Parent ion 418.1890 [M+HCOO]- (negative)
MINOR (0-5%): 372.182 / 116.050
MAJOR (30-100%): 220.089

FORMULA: C22H23N5O
NEUTRAL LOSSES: CH2O2 (formic acid from the adduct) to 372.182
SMILES: O=C(NC1CN2CCC1CC2)c1cn(-c2ccccc2)nc1-c1cccnc1
INSTRUMENT: Bruker timsTOF Pro 2
COLLISION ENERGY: 40 eV
CCS: 207.7
